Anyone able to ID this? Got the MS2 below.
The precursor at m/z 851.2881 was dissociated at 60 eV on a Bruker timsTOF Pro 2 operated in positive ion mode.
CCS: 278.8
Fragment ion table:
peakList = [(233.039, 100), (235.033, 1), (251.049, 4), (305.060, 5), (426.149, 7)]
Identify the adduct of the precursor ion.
[2M+H]+
Precursor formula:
C44H47N6O8S2+
What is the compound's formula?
C22H23N3O4S
Anyone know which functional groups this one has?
ester, amide, benzene ring, thiophene, pyrimidine
SMILES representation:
CCN(C(=O)C(C)OC(=O)c1sc2nc3n(c(=O)c2c1C)CCC3)c1ccccc1
